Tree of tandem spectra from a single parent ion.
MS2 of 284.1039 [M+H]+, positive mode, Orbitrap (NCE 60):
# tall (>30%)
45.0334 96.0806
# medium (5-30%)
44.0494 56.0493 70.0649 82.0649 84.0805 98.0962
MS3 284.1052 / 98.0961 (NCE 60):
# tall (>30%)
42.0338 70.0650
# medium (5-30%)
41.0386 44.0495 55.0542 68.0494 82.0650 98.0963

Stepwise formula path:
C14H19ClNO3+, minus C8H7ClO3 gives C6H12N+
Q: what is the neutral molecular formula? C14H18ClNO3. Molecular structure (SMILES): COCC(=O)N1CCC(Oc2ccccc2Cl)CC1.
